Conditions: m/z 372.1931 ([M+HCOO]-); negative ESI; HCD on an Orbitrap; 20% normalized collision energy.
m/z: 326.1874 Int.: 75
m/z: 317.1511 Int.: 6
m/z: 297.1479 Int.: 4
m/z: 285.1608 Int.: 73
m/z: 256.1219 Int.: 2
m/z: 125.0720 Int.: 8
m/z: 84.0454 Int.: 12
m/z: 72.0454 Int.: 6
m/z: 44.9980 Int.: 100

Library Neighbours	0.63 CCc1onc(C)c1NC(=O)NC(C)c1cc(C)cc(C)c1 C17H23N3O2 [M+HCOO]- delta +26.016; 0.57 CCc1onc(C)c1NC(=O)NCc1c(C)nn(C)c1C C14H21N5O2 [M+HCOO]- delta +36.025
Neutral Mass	327.1947
Candidate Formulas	C11H27ClFN7O (-0.2 ppm), C10H27FN7O2P (+0.3 ppm), C19H25N3O2 (+0.7 ppm), C13H31Cl2N5 (-2.3 ppm), C18H30ClNO2 (-4.9 ppm); 15 CHNOPSFCl formulas within 5 ppm
Formula	C19H25N3O2
Groups	urea, benzene ring
Smiles	CCc1onc(C)c1NC(=O)NCC1CCc2ccccc2CC1
